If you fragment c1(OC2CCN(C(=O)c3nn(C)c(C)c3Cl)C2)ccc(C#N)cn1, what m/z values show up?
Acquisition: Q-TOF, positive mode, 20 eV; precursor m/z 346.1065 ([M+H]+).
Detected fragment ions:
> 30 % at m/z 157.017 [C6H6ClN2O+], 226.075 [C10H13ClN3O+], 346.107 [C16H17ClN5O2+].
5–30 % at m/z 173.072 [C10H9N2O+].
≤ 5 % at m/z 208.065 [C10H11ClN3+].
